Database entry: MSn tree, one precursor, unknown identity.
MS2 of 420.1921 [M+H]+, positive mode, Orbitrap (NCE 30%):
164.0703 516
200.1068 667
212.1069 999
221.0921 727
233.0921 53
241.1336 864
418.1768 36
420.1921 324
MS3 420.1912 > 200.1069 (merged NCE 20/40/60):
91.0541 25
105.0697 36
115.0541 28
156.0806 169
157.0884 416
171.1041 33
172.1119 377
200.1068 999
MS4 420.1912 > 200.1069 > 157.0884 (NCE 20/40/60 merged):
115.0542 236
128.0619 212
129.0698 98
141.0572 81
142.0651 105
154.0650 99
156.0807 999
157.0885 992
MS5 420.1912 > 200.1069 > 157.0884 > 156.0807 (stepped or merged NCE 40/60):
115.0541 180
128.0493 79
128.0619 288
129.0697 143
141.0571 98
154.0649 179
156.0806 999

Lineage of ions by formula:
C24H26N3O4+ -(C11H12N2O3)-> C13H14NO+ -(C2H3O)-> C11H11N+ -(H)-> C11H10N+
What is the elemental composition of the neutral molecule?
C24H25N3O4
Annotation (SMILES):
Cc1cc(C)c2[nH]c3c(c(=O)c2c1)CN(CC(=O)Nc1ccc2c(c1)OCCO2)CC3
